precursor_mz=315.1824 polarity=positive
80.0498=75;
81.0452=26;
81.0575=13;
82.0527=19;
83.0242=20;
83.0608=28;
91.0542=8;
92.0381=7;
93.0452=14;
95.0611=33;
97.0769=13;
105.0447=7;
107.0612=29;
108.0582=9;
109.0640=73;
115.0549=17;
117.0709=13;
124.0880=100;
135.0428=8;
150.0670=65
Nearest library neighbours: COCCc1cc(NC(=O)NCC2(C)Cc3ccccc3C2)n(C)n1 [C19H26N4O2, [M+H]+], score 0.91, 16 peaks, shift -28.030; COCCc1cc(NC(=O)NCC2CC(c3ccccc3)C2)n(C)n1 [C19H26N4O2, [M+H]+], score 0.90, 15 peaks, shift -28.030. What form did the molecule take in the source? [M+H]+. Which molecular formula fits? C17H22N4O2. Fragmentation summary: 150.0670 C7H8N3O+, 124.0880 C6H10N3+, 80.0498 C5H6N+. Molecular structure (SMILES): COCCc1cc(NC(=O)NC2Cc3ccccc3C2)n(C)n1. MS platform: Bruker timsTOF Pro 2. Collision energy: 60 eV. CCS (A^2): 183.3.
